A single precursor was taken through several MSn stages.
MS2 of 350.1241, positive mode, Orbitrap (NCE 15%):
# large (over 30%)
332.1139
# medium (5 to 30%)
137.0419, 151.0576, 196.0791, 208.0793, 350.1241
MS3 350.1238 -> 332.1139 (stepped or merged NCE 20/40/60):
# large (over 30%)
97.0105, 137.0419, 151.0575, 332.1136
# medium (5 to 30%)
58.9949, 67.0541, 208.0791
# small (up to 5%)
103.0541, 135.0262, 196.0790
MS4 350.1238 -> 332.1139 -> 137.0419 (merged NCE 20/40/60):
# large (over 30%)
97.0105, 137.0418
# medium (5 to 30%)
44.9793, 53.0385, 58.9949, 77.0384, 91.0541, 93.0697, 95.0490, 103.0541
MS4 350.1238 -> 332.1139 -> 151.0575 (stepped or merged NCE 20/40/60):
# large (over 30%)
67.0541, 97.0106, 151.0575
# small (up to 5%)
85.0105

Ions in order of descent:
C18H24NO2S2+ -(H2O)-> C18H22NOS2+ -(C10H13NOS)-> C8H9S+
C18H24NO2S2+ -(H2O)-> C18H22NOS2+ -(C9H11NOS)-> C9H11S+
Question: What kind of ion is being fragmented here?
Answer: [M+H]+
Question: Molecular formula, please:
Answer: C18H23NO2S2
Question: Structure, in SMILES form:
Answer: C1CCCC1(C(=O)NCC(C)(O)Cc1ccsc1)c1cccs1
